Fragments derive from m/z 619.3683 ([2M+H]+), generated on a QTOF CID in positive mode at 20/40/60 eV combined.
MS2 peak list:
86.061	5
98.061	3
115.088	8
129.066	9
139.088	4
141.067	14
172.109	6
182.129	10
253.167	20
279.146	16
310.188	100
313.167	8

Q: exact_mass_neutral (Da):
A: 309.1801
Q: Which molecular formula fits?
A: C14H23N5O3
Q: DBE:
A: 6
Q: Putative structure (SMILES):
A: CNC(=O)NCCC(=O)N1CCOCC1c1c(C)n[nH]c1C
Q: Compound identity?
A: 1-{3-[3-(3,5-dimethyl-1H-pyrazol-4-yl)morpholin-4-yl]-3-oxopropyl}-3-methylurea
